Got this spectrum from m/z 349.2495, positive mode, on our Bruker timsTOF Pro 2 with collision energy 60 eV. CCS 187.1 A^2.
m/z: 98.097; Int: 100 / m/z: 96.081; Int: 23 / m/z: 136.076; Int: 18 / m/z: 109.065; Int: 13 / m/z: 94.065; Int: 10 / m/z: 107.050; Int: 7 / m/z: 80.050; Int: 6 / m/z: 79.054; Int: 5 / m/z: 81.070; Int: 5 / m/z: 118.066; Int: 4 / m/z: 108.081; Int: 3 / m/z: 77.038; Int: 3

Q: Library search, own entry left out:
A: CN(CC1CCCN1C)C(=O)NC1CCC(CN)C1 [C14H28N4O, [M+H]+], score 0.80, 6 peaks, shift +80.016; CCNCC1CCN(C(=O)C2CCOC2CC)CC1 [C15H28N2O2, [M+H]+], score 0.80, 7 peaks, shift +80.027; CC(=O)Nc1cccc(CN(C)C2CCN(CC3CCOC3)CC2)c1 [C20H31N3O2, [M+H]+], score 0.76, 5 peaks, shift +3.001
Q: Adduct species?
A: [M+H]+
Q: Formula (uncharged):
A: C20H32N2O3
Q: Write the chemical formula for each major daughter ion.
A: 136.076 C8H10NO+; 109.065 C7H9O+; 107.050 C7H7O+; 98.097 C6H12N+; 96.081 C6H10N+; 94.065 C6H8N+; 80.050 C5H6N+; 79.054 C6H7+
Q: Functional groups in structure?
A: amide, tertiary amine, piperidine, morpholine, furan
Q: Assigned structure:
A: c1(C)ccc(C2CN(CC3CCN(C(=O)C(C)(C)C)CC3)CCO2)o1
